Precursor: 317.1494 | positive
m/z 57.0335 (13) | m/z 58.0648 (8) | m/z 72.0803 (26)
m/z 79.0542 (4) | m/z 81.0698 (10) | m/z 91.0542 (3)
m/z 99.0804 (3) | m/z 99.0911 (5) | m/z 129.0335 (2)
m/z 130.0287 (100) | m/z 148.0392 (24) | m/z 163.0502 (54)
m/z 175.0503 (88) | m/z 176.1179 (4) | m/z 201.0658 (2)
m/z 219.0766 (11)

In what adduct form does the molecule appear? [M+H]+. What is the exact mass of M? 316.1423. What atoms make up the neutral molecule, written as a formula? C17H20N2O4. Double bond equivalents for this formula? 9. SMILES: O=c1[nH]n(CC2COC3(CCCCC3)O2)c(=O)c2ccccc12. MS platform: Orbitrap ID-X. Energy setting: NCE 60.
